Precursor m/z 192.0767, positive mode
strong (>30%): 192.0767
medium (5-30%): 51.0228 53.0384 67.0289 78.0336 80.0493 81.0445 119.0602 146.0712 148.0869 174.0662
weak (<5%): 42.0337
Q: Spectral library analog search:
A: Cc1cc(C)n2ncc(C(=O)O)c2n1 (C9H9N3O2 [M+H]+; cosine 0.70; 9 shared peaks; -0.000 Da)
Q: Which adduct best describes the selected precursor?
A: [M+H]+
Q: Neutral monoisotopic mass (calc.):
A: 191.0695
Q: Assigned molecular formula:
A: C9H9N3O2
Q: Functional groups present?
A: carboxylic acid; pyrazole; pyrimidine
Q: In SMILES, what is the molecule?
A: Cc1cc(C)n2nc(C(=O)O)cc2n1
Q: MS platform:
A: Orbitrap ID-X, MSn scans merged into one pseudo-MS2
Q: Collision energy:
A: stepped or merged NCE 15/20/40/45/60
